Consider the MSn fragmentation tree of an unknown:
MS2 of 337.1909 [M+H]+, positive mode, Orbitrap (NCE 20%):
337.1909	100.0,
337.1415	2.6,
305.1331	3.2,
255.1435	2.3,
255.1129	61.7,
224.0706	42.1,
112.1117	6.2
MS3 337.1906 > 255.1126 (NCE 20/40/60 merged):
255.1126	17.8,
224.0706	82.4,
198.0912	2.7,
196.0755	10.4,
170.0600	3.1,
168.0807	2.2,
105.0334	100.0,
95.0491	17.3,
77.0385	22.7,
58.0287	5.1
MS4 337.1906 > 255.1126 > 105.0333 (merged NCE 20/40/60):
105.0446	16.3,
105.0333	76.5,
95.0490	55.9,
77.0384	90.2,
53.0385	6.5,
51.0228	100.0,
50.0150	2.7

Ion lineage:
C21H25N2O2+ -(C6H10)-> C15H15N2O2+ -(C8H10N2O)-> C7H5O+
1. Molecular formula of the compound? C21H24N2O2
2. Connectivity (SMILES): CN(C(=O)c1cccc(NC(=O)c2ccccc2)c1)C1CCCCC1
